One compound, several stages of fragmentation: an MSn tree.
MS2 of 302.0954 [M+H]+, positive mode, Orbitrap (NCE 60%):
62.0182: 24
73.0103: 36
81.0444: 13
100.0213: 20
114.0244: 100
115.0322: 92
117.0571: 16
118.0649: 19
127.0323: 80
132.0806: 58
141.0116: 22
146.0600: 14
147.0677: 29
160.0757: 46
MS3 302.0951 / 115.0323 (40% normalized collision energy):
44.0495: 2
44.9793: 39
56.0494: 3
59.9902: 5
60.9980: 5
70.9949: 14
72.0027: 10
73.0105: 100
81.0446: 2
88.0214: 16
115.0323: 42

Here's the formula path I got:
C15H16N3O2S+, minus C11H9NO2 gives C4H7N2S+
Empirical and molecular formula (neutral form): C15H15N3O2S
Resolved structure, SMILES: C(=O)(COc1cccc2c1ccn2C)Nc1ncc(C)s1
Structure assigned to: 2-[(1-methyl-1H-indol-4-yl)oxy]-N-(5-methyl-1,3-thiazol-2-yl)acetamide
